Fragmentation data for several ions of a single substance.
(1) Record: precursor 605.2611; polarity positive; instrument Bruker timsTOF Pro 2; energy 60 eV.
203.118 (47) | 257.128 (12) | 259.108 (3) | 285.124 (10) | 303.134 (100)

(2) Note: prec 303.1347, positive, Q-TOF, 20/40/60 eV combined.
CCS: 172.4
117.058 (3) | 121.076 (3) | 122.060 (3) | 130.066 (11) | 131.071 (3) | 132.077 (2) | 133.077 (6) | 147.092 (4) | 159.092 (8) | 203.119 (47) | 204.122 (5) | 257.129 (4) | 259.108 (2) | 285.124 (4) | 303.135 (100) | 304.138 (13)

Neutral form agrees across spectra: 302.1269 from 605.2611 as [2M+H]+; 302.1274 from 303.1347 as [M+H]+.
Best-fit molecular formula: C16H18N2O4
For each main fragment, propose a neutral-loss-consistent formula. from the [2M+H]+ precursor, 303.134 C16H19N2O4+; 285.124 C16H17N2O3+; 259.108 C14H15N2O3+; 257.128 C15H17N2O2+; 203.118 C12H15N2O+
Structure, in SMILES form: O=C(O)C1CC(=O)N(c2cccc(N3CCCCC3=O)c2)C1
